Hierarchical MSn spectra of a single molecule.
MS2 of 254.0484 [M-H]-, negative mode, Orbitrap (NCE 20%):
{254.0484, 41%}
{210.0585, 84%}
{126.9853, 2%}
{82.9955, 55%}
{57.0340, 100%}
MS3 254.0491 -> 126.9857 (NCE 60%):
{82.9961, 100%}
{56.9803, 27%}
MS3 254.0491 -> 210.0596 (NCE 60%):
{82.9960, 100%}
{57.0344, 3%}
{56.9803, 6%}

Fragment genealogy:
C11H12NO4S- -(CO2)-> C10H12NO2S-
What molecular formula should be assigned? C11H13NO4S
Please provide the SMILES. C(=O)(O)CC1COCCN1C(=O)c1cccs1
